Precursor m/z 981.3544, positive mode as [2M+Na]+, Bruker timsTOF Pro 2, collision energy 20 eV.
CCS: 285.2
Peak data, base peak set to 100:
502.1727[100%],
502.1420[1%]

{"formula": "C24H25F4N3O3"}
